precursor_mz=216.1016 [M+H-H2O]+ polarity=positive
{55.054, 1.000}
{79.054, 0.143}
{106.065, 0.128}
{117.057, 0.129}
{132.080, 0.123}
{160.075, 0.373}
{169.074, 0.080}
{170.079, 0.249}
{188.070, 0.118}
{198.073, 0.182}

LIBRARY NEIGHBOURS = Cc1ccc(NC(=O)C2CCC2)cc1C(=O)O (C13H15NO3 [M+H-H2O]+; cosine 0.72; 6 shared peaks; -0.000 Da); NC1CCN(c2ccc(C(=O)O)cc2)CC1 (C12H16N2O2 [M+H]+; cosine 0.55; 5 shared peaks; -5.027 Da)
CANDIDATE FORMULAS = C11H17F2NS (-0.4 ppm), C13H15NO3 (-1.3 ppm), C7H16N5O2P (+3.1 ppm), C8H15F4NO2 (+4.3 ppm); 6 CHNOPSFCl formulas within 5 ppm
FORMULA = C13H15NO3
FRAGMENTS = 160.075 C10H10NO+, 117.057 C8H7N+, 106.065 C7H8N+, 79.054 C6H7+, 55.054 C4H7+
SMILES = Cc1ccc(C(=O)O)cc1NC(=O)C1CCC1
INSTRUMENT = Orbitrap ID-X
COLLISION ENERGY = NCE 45
